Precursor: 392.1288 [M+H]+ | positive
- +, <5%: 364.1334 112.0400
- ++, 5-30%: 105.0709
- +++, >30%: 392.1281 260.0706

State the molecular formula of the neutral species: C18H21N3O5S. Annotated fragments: 105.0709 C8H9+. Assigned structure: Cc1ccc(CC(=O)N2CCN(S(=O)(=O)c3ccc(C(N)=O)o3)CC2)cc1. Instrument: Bruker timsTOF Pro 2. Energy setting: 20 eV.
